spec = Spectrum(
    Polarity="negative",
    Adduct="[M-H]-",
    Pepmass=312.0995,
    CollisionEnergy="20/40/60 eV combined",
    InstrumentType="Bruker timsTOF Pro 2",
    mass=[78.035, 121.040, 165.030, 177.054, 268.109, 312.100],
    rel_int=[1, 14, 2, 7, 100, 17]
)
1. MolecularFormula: C16H15N3O4
2. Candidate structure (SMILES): c1ccccc1CC(NC(=O)c1ccnc(C(=O)O)c1)C(N)=O
